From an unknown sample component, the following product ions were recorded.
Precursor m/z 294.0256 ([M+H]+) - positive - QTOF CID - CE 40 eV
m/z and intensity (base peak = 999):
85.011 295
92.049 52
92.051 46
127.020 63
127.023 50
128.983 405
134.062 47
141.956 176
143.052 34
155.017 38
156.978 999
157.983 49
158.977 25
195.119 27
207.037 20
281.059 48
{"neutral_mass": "293.0180", "precursor_ion": "C13H12NO3S2+", "fragments": "156.978 C6H5OS2+, 128.983 C5H5S2+, 85.011 C4H5S+", "formula": "C13H11NO3S2", "rdbe": "9", "groups": "carboxylic acid; amide; thioether; benzene ring; thiophene", "smiles": "CSc1ccsc1C(=O)Nc1ccc(C(=O)O)cc1"}
